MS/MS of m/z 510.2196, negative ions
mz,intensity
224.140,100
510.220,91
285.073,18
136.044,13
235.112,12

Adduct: [M-H]-
Formula: C23H37N5O4S2
Precursor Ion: C23H36N5O4S2-
Groups: amide; secondary amine; sulfonamide; thioether; benzene ring
Smiles: CCNCCS(=O)(=O)NCC1(c2ccccc2)SC(NC(=O)C(C)(C)C)=NN1C(=O)C(C)(C)C
Name: Litronesib
Instrument: Orbitrap ID-X
Collision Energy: NCE 20
